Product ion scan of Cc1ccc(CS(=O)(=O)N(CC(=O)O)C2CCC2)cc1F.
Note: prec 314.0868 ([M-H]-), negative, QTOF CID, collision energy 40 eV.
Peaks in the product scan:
79.958 7
100.041 21
109.046 5
122.053 4
123.061 19
128.071 100
167.051 7
186.016 5
CCS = 169.6
